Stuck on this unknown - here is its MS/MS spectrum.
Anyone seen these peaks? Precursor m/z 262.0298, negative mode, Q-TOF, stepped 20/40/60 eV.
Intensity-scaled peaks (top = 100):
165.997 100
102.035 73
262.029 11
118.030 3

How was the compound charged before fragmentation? [M-H]-
Write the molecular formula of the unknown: C11H9N3O3S
Top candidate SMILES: Cc1cc(NS(=O)(=O)c2cccc(C#N)c2)no1
Any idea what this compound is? 3-cyano-N-(5-methyl-1,2-oxazol-3-yl)benzene-1-sulfonamide
